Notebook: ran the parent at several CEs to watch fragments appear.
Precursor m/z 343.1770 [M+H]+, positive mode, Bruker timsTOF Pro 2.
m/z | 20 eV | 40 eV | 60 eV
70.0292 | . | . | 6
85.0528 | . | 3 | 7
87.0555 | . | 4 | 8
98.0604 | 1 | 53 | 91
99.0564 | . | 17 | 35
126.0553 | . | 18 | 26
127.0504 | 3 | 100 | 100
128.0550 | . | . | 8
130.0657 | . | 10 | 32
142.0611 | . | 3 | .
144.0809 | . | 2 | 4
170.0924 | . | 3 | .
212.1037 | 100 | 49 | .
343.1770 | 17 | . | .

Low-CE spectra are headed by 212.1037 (C9H14N3O3+); high-CE spectra are headed by 127.0504 (C5H7N2O2+).
1. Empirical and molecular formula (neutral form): C18H22N4O3
2. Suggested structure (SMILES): O=C(CN1CCOCC1Cc1c[nH]c2ccccc12)N1CCNC1=O
